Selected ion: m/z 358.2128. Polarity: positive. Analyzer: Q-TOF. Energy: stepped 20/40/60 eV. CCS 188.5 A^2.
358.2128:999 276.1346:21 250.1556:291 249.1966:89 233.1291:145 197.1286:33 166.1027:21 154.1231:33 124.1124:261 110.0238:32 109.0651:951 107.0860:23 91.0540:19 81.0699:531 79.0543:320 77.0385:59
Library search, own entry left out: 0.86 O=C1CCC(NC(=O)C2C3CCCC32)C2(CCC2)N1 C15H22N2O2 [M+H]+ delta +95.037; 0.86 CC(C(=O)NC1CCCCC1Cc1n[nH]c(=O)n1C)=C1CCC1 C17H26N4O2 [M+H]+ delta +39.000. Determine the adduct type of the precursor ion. [M+H]+. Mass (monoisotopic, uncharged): 357.2052. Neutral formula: C20H27N3O3. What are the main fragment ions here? 250.1556 C13H20N3O2+, 249.1966 C15H25N2O+, 233.1291 C13H17N2O2+, 124.1124 C8H14N+, 109.0651 C7H9O+, 81.0699 C6H9+, 79.0543 C6H7+, 77.0385 C6H5+. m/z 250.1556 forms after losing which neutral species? C7H8O. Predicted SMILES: O=C(NC1CN(C(=O)Cc2ccon2)CC2(CCC2)C1)C1C2CCCC21.
